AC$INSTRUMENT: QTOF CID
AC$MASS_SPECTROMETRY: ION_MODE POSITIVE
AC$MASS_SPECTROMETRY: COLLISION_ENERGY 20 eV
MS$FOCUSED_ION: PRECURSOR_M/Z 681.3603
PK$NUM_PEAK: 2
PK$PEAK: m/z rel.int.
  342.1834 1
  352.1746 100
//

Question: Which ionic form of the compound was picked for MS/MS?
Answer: [2M+Na]+
Question: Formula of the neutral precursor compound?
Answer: C17H23N5O2
Question: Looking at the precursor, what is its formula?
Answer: C34H46N10NaO4+
Question: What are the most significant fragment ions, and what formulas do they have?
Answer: 352.1746 C17H23N5NaO2+
